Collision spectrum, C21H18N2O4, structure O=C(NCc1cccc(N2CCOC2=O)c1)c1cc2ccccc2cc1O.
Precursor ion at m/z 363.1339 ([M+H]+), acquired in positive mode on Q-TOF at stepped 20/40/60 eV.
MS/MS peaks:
peak_list = [(171.045, 999, "C11H7O2+"), (115.055, 316, "C9H7+"), (176.071, 160, "C10H10NO2+"), (346.109, 87, "C21H16NO4+"), (363.135, 68, "C21H19N2O4+"), (117.058, 39, "C8H7N+"), (143.050, 35, "C10H7O+"), (105.071, 22)]
CCS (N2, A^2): 184.6
